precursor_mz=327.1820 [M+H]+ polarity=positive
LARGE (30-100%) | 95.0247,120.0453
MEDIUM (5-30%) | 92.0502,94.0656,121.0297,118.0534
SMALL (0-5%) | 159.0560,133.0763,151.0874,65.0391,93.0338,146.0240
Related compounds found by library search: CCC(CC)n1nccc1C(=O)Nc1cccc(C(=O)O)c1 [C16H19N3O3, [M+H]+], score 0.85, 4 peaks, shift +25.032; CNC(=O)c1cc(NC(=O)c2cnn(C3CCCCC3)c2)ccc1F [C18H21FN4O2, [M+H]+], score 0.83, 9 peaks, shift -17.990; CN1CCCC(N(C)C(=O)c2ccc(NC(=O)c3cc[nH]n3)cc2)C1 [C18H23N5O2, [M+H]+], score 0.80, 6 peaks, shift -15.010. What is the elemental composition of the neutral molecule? C18H22N4O2. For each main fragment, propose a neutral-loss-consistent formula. 120.0453 C7H6NO+, 95.0247 C4H3N2O+, 92.0502 C6H6N+. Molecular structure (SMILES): CN(C(=O)c1ccc(NC(=O)c2cc[nH]n2)cc1)C1CCCCC1. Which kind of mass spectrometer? Bruker timsTOF Pro 2. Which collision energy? 60 eV. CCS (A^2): 185.6.
